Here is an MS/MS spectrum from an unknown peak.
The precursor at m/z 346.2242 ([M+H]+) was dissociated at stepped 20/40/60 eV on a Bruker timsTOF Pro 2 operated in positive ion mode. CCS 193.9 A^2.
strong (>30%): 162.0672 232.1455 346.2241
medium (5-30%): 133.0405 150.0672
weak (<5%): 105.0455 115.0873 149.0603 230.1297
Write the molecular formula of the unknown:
C18H27N5O2
Substructures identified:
amide, aniline nitrogen, urea, pyridine, piperidine
Give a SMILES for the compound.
c1(NC(=O)N2CC(NC(C)=O)C2)cnc(N2CCCCC2C)c(C)c1
Structure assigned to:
3-acetamido-N-[5-methyl-6-(2-methylpiperidin-1-yl)pyridin-3-yl]azetidine-1-carboxamide
